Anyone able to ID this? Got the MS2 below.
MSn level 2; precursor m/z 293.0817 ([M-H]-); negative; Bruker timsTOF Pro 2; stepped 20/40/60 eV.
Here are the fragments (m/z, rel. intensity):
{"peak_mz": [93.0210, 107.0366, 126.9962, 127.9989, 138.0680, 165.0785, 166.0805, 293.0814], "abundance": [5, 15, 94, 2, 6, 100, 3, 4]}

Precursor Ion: C13H14ClN4O2-
Fragments: 165.0785 C7H9N4O-, 126.9962 C6H4ClO-, 107.0366 C4H3N4-
Formula: C13H15ClN4O2
Name: N-[2-(2-chlorophenoxy)butyl]-1H-1,2,3-triazole-4-carboxamide
Smiles: CCC(CNC(=O)c1c[nH]nn1)Oc1ccccc1Cl
